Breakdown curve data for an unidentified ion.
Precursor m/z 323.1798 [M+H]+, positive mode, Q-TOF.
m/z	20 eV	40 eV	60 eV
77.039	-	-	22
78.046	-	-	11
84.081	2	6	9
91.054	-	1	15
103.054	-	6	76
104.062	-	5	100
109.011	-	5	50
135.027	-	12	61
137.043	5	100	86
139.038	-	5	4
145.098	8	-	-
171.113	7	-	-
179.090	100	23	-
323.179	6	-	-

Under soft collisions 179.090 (C11H15S+) leads; under hard collisions 104.062 (C8H8+) leads.
Molecular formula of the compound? C17H26N2O2S. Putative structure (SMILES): CC(C)Sc1ccc(C(C)NC(=O)N2CCCC(O)C2)cc1.
